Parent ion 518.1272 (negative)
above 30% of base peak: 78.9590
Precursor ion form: [M-H]-
Determine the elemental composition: C23H32Cl2NO6P
What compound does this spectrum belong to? Estramustine phosphate
Resolved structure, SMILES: CC12CCC3c4ccc(OC(=O)N(CCCl)CCCl)cc4CCC3C1CCC2OP(=O)(O)O
MS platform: Orbitrap ID-X
Which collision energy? 60% (normalized)
